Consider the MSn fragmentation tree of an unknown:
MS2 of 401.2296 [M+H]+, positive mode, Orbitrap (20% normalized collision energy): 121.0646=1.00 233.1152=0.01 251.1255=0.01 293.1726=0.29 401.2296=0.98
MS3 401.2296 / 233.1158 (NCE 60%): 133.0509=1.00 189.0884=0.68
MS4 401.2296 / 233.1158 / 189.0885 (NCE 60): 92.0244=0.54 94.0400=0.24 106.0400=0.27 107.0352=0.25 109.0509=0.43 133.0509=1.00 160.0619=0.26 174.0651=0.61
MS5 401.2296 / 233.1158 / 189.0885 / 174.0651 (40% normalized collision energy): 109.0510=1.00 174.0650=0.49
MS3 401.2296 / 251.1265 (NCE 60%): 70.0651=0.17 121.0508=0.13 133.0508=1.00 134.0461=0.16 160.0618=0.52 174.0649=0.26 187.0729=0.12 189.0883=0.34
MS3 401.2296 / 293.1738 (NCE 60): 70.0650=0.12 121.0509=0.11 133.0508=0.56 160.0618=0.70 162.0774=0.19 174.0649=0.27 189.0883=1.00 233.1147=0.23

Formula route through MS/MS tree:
C20H29N6O3+, minus C7H8O gives C13H21N6O2+
{"formula": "C20H28N6O3", "class": "Imidazopyrimidines / Purines and purine derivatives", "smiles": "COc1ccc(CNc2nc(N(CCO)CCO)nc3c2ncn3C(C)C)cc1"}
